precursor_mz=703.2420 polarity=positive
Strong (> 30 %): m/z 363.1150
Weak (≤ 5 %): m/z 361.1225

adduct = [2M+Na]+
formula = C16H21FN2O3S
instrument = Bruker timsTOF Pro 2
collision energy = 40 eV
ccs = 248.7
